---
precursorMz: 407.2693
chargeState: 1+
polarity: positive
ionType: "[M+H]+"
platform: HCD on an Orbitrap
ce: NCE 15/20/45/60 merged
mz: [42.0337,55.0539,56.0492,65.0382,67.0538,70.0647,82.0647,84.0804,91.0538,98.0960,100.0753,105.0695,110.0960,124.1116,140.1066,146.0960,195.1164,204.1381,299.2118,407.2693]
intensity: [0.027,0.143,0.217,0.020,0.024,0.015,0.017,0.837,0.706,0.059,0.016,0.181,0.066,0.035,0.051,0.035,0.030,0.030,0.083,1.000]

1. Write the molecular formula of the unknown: C26H34N2O2
2. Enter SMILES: Cc1cccc(CC(=O)N2CCC(N3CCCC3COCc3ccccc3)CC2)c1
